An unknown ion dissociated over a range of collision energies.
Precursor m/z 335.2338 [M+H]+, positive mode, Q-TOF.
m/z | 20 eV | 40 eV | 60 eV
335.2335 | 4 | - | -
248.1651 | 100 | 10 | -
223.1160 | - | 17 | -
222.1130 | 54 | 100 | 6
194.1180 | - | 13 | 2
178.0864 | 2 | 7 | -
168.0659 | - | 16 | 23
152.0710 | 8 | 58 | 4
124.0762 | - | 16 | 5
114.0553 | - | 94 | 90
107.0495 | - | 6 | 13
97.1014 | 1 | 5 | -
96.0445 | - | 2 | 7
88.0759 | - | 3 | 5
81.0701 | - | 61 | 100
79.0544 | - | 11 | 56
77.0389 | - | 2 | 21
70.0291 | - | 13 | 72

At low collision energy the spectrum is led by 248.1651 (C15H22NO2+); at high energy, 81.0701 (C6H9+) takes over.
Give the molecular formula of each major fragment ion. 248.1651 C15H22NO2+; 222.1130 C12H16NO3+; 194.1180 C11H16NO2+; 168.0659 C8H10NO3+; 152.0710 C8H10NO2+; 124.0762 C7H10NO+; 114.0553 C5H8NO2+; 107.0495 C7H7O+. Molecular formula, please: C19H30N2O3. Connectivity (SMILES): CC(CCC1CC1)NC(=O)C1CC=CCC1C(=O)N1CCOCC1.
